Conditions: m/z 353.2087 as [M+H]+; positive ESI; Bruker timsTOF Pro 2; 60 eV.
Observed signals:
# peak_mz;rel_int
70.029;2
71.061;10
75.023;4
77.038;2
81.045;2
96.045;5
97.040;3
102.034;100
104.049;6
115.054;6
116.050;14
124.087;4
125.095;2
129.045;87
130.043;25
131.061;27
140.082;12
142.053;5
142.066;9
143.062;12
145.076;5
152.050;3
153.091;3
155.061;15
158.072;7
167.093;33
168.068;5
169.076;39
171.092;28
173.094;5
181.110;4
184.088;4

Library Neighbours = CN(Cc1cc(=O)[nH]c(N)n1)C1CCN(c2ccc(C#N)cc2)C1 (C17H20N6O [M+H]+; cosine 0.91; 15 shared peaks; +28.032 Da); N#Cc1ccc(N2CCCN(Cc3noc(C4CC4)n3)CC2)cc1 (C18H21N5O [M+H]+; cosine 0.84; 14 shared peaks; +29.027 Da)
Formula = C19H24N6O
Fragments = 169.076 C11H9N2+, 129.045 C8H5N2+, 102.034 C7H4N+
Rdbe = 11
Smiles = CN(C)c1nc(CN(C)C2CCN(c3ccc(C#N)cc3)C2)cc(=O)[nH]1
